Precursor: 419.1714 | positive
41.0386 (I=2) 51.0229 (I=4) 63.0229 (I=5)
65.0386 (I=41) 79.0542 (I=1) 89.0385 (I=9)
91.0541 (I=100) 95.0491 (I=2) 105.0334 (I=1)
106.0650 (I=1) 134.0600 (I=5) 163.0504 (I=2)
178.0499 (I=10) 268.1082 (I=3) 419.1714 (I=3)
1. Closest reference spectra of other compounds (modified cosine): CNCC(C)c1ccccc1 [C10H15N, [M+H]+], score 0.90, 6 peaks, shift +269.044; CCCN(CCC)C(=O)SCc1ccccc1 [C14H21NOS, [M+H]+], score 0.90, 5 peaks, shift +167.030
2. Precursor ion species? [M+H]+
3. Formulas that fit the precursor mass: C23H22N4O4 (0.0 ppm), C11H22F4N10OS (+1.5 ppm), C9H24F5N8O3P (+2.9 ppm); 81 CHNOPSFCl formulas within 5 ppm
4. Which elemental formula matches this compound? C23H22N4O4
5. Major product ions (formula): 178.0499 C9H8NO3+; 91.0541 C7H7+; 89.0385 C7H5+
6. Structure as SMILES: O=c1[nH]cnc2c1CCN(C(=O)c1ccc(CNC(=O)OCc3ccccc3)cc1)C2
7. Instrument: Orbitrap ID-X, MSn scans merged into one pseudo-MS2
8. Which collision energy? stepped or merged NCE 20/30/40/60
